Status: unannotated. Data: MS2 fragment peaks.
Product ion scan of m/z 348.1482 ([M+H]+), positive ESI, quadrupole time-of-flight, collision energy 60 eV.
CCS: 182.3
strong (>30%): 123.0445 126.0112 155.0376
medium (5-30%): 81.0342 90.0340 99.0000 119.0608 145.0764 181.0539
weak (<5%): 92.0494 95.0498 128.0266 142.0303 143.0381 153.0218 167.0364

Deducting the [M+H]+ adduct from the precursor gives 348.1482 - 1.0073 = 347.1409 Da.
65 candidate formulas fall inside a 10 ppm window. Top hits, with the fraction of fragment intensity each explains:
C11H22ClN9S +0.5 ppm, 100%
C13H19F2N5O4 +1.2 ppm, 100%
C18H22ClN3O2 +2.5 ppm, 100%
Tie-break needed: C18H22ClN3O2 = C11H22ClN9S on fragment coverage. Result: C18H22ClN3O2 (+2.5 ppm, RDBE 9).
Fragment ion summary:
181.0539 C9H10ClN2+, loss of C9H13NO2
155.0376 C7H8ClN2+, loss of C11H15NO2
145.0764 C9H9N2+, loss of C9H14ClNO2
126.0112 C6H5ClN+, loss of C12H18N2O2
123.0445 C7H7O2+, loss of C11H16ClN3
90.0340 C6H4N+, loss of C12H19ClN2O2
81.0342 C5H5O+, loss of C13H18ClN3O
In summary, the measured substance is Cc1ccc(Cl)c(N2CCC(NC(=O)c3cc(C)oc3C)CC2)n1, of composition C18H22ClN3O2.
